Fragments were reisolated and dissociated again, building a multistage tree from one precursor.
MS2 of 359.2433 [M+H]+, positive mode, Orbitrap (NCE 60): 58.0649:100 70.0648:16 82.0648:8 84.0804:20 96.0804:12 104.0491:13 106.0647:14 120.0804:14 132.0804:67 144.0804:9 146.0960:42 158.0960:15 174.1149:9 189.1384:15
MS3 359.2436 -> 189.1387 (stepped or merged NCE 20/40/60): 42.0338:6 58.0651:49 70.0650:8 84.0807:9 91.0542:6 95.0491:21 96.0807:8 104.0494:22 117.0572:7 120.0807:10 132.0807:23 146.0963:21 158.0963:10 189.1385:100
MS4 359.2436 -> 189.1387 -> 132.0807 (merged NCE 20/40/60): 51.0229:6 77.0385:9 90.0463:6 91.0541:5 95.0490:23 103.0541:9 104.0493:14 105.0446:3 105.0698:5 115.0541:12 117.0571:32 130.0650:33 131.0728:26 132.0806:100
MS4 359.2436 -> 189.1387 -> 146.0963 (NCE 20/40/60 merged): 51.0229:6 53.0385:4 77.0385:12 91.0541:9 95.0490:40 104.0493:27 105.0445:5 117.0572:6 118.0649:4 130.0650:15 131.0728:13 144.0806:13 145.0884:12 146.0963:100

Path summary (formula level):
C20H31N4O2+ -(C8H14N2O2)-> C12H17N2+ -(C3H7N)-> C9H10N+
C20H31N4O2+ -(C8H14N2O2)-> C12H17N2+ -(C2H5N)-> C10H12N+
Formula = C20H30N4O2
Smiles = CC(=O)NC1CCCN(C(=O)CN2CCCN(c3ccccc3)CC2)C1
